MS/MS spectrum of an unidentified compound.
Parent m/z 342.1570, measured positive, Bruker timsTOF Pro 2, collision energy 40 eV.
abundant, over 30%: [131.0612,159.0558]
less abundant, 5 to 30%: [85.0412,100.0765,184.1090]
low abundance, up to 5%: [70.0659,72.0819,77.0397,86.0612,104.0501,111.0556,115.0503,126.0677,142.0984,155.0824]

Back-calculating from [M+H]+, 342.1570 - 1.0073 yields a neutral mass of 341.1497 Da.
How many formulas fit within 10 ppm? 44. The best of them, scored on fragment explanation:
C14H20FN5O4 -0.6 ppm, 100%
C15H24N3O4P -2.1 ppm, 100%
C17H19N5O3 +2.7 ppm, 100%
Tied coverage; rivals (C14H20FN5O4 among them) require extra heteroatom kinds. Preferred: C17H19N5O3, +2.7 ppm, RDBE 11.
What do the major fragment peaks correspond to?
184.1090 C8H14N3O2+, loss of C9H6N2O
159.0558 C9H7N2O+, loss of C8H13N3O2
131.0612 C8H7N2+, loss of C9H13N3O3
104.0501 C7H6N+, loss of C10H14N4O3
100.0765 C5H10NO+, loss of C12H10N4O2; methylene-morpholinium
86.0612 C4H8NO+, loss of C13H12N4O2
85.0412 C3H5N2O+, loss of C14H15N3O2
77.0397 C6H5+, loss of C11H15N5O3; phenyl
Identified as c1cccc2[nH]nc(CC(=O)N3CC(C)OC(c4nnc(C)o4)C3)c12 (molecular formula C17H19N5O3).
